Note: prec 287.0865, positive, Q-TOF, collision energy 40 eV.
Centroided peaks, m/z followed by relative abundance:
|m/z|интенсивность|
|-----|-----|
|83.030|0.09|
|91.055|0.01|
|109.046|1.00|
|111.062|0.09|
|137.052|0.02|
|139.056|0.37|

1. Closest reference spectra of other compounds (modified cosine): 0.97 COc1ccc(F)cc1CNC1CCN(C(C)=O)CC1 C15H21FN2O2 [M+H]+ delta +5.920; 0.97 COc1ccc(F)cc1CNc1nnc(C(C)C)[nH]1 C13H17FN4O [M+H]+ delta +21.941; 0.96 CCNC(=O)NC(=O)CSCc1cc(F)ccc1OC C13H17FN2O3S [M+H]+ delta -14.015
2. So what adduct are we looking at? [M+H]+
3. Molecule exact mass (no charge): 286.0787
4. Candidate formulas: C12H15FN2O3S (+1.7 ppm), C10H17F2O5P (+3.7 ppm), C10H15ClN6S (+8.7 ppm); 43 CHNOPSFCl formulas within 10 ppm
5. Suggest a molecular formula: C12H15FN2O3S
6. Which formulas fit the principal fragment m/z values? 139.056 C8H8FO+; 111.062 C7H8F+; 109.046 C7H6F+; 83.030 C5H4F+
7. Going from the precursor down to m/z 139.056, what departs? C4H8N2O2S
8. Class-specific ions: 109.046 = fluorobenzyl
9. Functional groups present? amide; imide; methoxy; urea; thioether; benzene ring; aryl fluoride
10. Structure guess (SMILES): CNC(=O)NC(=O)CSCc1cc(F)ccc1OC
